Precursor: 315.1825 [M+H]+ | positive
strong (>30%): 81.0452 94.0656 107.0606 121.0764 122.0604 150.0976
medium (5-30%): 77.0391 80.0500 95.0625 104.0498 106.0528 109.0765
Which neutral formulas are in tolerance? C17H22N4O2 (+3.0 ppm), C12H28FN2O4P (-5.9 ppm), C16H26O6 (+7.3 ppm), C10H19FN10O (+7.9 ppm), C12H20F2N8 (-8.5 ppm); 28 CHNOPSFCl formulas within 10 ppm. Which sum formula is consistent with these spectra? C17H22N4O2. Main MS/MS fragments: 122.0604 C7H8NO+, 121.0764 C7H9N2+, 109.0765 C6H9N2+, 107.0606 C6H7N2+, 95.0625 C5H7N2+, 94.0656 C6H8N+, 81.0452 C4H5N2+, 80.0500 C5H6N+. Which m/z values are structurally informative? 77.0391 = phenyl. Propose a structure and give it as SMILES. CCOc1ccc(NC(=O)CN2Cc3c[nH]nc3C(C)C2)cc1. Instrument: Bruker timsTOF Pro 2. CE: 60 eV. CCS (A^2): 184.4.
